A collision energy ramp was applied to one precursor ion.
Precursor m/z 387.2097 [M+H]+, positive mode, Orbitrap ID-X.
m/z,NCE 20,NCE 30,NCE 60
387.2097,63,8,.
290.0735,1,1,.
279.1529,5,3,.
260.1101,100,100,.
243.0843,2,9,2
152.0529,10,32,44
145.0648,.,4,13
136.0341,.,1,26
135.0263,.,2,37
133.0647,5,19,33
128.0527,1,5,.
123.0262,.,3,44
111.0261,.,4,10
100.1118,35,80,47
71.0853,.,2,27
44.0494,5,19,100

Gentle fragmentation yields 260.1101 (C15H18NOS+) as the main ion, while stronger fragmentation makes 44.0494 (C2H6N+) the main ion.
{"formula": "C22H30N2O2S", "class": "Carboxylic acids and derivatives / Amino acids, peptides, and analogues", "smiles": "C1CN(C(=O)CNCC(C)CC)C(COc2cccc(C)c2)c2ccsc21", "name": "RU-SKI 43"}
